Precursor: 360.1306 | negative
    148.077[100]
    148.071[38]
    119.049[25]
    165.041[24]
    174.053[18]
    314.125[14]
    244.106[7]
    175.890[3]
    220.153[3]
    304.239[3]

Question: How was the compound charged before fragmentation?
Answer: [M+HCOO]-
Question: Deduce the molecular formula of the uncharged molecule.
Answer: C15H17N5O3
Question: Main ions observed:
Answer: 165.041 C6H5N4O2-; 148.077 C9H10NO-; 119.049 C8H7O-
Question: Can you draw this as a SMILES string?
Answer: NC(=O)Cn1cc(NC(=O)N2CCc3ccc(O)cc3C2)cn1
Question: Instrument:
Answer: Bruker timsTOF Pro 2
Question: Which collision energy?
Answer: 40 eV
Question: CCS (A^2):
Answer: 262.1
